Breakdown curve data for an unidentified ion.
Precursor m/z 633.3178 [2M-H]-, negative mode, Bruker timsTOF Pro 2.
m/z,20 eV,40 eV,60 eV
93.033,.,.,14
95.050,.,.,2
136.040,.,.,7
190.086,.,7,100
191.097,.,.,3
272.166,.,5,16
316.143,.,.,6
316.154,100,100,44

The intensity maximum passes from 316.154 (C18H22NO4-) at low energy to 190.086 (C11H12NO2-) at high energy.
Question: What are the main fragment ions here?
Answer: 316.154 C18H22NO4-, 272.166 C17H22NO2-, 190.086 C11H12NO2-, 93.033 C6H5O-
Question: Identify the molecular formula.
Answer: C18H23NO4
Question: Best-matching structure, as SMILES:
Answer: O=C(O)C1CCN(C(=O)c2ccccc2OC2CCCCC2)C1
Question: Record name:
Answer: 1-[2-(cyclohexyloxy)benzoyl]pyrrolidine-3-carboxylic acid
